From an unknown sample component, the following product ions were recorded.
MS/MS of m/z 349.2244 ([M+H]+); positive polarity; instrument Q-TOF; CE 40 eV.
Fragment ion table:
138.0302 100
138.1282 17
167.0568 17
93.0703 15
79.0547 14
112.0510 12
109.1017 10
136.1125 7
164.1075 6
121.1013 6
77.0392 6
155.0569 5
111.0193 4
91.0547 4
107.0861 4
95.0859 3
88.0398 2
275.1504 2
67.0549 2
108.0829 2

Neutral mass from [M+H]+: 349.2244 - 1.0073 = 348.2171 Da.
The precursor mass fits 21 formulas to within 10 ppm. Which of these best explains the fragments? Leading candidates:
C18H28N4O3 +2.8 ppm, 99%
C13H29ClN8O +5.3 ppm, 92%
C16H27F3N4O +9.8 ppm, 55%
C18H28N4O3 (+2.8 ppm, RDBE 7) gives the best fit to the product ions.
Sub-formulas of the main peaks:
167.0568 C6H7N4O2+, loss of C12H22O
138.1282 C9H16N+, loss of C9H13N3O3
138.0302 C5H4N3O2+, loss of C13H25NO
93.0703 C7H9+, loss of C11H20N4O3
79.0547 C6H7+, loss of C12H22N4O3
Observed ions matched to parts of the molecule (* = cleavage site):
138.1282 *N1CCC(*)(C2CCC2)CC1
138.0302 *Oc1cc(NC(*)=O)ncn1
Everything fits 4-cyclobutyl-4-hydroxy-N-[6-(2-methylpropoxy)pyrimidin-4-yl]piperidine-1-carboxamide, C18H28N4O3, SMILES CC(C)COc1cc(NC(=O)N2CCC(O)(C3CCC3)CC2)ncn1.
